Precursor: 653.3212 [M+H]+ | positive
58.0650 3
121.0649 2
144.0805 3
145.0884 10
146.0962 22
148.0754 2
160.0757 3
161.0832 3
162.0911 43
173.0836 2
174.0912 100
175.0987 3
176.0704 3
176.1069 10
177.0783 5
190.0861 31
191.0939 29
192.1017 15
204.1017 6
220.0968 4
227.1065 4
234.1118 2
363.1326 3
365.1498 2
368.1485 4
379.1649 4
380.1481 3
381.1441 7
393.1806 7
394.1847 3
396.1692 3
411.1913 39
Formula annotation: C39H44N2O7
Library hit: Hernandezine
Proposed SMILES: COc1ccc2cc1Oc1ccc(cc1)CC1c3cc(c(OC)cc3CCN1C)Oc1c(OC)c(OC)c(OC)c3c1C(C2)N(C)CC3
Q: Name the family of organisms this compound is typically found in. Ranunculaceae
Instrument: Orbitrap ID-X
Collision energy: 60% (normalized)
